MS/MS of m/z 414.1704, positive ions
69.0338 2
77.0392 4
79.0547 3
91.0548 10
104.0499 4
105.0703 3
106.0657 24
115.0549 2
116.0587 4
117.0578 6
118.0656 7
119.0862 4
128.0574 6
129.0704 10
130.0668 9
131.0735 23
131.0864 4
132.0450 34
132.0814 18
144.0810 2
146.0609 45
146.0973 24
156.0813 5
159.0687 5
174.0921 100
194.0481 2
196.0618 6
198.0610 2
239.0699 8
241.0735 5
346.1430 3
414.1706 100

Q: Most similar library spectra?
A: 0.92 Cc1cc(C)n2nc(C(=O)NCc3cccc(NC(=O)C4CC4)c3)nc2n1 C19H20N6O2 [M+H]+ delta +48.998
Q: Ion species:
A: [M+H]+
Q: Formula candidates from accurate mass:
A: C21H24ClN5O2 (+3.1 ppm), C10H26ClF2N7O6 (+7.3 ppm), C18H24FN3O7 (+8.0 ppm); 127 CHNOPSFCl formulas within 10 ppm
Q: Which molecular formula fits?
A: C21H24ClN5O2
Q: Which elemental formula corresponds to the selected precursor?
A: C21H25ClN5O2+
Q: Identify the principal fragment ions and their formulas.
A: 174.0921 C11H12NO+, 146.0609 C9H8NO+, 132.0450 C8H6NO+
Q: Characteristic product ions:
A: 91.0548 = benzyl/tropylium
Q: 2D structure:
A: O=C(NCc1cccc(NC(=O)C2CC2)c1)c1nc(N2CCCCC2)ncc1Cl
Q: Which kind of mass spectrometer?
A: Bruker timsTOF Pro 2
Q: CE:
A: 20/40/60 eV combined
Q: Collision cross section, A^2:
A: 196.7
